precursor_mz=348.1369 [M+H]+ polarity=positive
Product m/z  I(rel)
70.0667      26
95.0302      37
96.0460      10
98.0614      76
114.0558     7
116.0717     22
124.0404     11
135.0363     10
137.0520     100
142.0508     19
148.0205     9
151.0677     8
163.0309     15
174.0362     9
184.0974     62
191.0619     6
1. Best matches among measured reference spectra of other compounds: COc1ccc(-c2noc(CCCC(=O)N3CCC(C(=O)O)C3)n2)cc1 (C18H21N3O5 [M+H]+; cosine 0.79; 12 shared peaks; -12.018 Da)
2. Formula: C17H18FN3O4
3. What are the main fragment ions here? 184.0974 C9H14NO3+, 163.0309 C8H4FN2O+, 137.0520 C7H6FN2+, 135.0363 C7H4FN2+, 116.0717 C5H10NO2+, 98.0614 C5H8NO+, 95.0302 C6H4F+, 70.0667 C4H8N+
4. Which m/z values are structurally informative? 70.0667 = pyrrolinium (proline/pyrrolidine immonium)
5. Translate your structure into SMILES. C(=O)(O)C1CCN(C(=O)CCCc2nc(-c3ccc(F)cc3)no2)C1
6. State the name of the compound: 1-{4-[3-(4-fluorophenyl)-1,2,4-oxadiazol-5-yl]butanoyl}pyrrolidine-3-carboxylic acid
7. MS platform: Bruker timsTOF Pro 2
8. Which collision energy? 60 eV
